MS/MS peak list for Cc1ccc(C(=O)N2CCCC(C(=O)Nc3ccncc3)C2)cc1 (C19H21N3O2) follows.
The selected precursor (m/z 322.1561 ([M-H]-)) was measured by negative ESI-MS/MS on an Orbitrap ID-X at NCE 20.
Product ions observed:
{"peak_list": [[93.045,16],[322.156,100]]}
